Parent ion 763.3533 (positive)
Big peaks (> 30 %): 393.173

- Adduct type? [2M+Na]+
- Neutral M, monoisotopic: 370.1827
- Determine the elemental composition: C20H26N4OS
- MS2 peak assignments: 393.173 C20H26N4NaOS+
- How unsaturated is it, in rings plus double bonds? 10
- Instrument: Bruker timsTOF Pro 2
- Collision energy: stepped 20/40/60 eV
- Collision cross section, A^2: 273.5
